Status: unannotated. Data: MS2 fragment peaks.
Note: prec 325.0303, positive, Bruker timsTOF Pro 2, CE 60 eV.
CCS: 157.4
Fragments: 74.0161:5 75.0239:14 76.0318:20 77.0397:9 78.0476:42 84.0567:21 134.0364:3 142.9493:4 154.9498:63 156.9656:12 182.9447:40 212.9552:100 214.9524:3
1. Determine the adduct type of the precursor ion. [M+H]+
2. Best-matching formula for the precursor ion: C12H14BrN4O2+
3. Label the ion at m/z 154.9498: C6H4Br+
4. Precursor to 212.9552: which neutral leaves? C4H8N4
5. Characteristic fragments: 77.0397 = phenyl
6. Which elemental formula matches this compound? C12H13BrN4O2
7. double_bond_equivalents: 8
8. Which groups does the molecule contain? secondary amine, benzene ring, aryl bromide
9. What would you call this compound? [(7-bromo-1,3-dioxaindan-5-yl)methyl][(4-methyl-4H-1,2,4-triazol-3-yl)methyl]amine
10. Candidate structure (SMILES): Cn1cnnc1CNCc1cc(Br)c2c(c1)OCO2
